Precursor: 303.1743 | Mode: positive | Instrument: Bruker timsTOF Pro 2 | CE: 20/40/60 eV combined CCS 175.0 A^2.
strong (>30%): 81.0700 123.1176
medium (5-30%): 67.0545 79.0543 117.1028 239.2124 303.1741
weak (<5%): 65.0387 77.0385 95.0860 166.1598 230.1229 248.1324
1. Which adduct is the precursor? [M+H]+
2. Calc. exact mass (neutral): 302.1664
3. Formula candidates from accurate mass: C14H24ClFN4 (-1.1 ppm), C14H26N2O3S (+2.0 ppm), C9H21F3N6O2 (-2.6 ppm), C14H26F4S (-7.0 ppm), C14H23FN2O4 (+9.4 ppm); 19 CHNOPSFCl formulas within 10 ppm
4. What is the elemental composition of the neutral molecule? C14H26N2O3S
5. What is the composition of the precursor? C14H27N2O3S+
6. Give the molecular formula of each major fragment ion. 123.1176 C9H15+; 117.1028 C5H13N2O+; 81.0700 C6H9+; 79.0543 C6H7+; 67.0545 C5H7+
7. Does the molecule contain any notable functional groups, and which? amide, sulfonamide
8. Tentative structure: CCNC(=O)C(C)NS(=O)(=O)CC12CCC(CC1)CC2
